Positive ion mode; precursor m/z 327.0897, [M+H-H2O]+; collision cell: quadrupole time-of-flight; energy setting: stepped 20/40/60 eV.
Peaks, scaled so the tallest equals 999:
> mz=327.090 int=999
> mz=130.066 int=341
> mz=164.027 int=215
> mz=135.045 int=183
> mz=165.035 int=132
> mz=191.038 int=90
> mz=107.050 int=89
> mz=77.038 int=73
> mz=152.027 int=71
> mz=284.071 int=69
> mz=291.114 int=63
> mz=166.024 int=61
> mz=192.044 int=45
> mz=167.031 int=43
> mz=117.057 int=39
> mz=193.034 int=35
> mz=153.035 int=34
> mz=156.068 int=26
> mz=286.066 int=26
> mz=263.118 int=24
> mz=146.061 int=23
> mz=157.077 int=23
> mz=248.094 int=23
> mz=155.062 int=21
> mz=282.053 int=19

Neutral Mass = 344.0928
Candidate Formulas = C11H16F4N4O2S (-0.1 ppm), C18H17ClN2O3 (+0.6 ppm), C16H16N4O3S (-3.8 ppm), C17H14F2N4S (+6.6 ppm); 92 CHNOPSFCl formulas within 10 ppm
Formula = C18H17ClN2O3
Precursor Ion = C18H16ClN2O2+
Diagnostic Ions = 77.038 = phenyl
Groups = alcohol; methoxy; aniline nitrogen; benzene ring; aryl chloride
Smiles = c1cc(OC)cc(-c2cnc(CNc3cc(CO)ccc3Cl)o2)c1
